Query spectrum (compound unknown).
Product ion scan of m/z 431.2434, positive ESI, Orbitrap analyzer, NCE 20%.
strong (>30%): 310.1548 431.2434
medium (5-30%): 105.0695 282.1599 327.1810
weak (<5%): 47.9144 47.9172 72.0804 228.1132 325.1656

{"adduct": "[M+H]+", "neutral_mass": "430.2369", "precursor_ion": "C26H31N4O2+", "fragments": "327.1810 C18H23N4O2+, 310.1548 C18H20N3O2+, 105.0695 C8H9+", "formula": "C26H30N4O2", "rdbe": "14", "groups": "amide, benzene ring, piperidine", "smiles": "C1CC(C(=O)NC(C)c2ccccc2)CCN1c1nccnc1Oc1ccc(CC)cc1", "name": "1-[3-(4-ethylphenoxy)pyrazin-2-yl]-N-(1-phenylethyl)piperidine-4-carboxamide"}
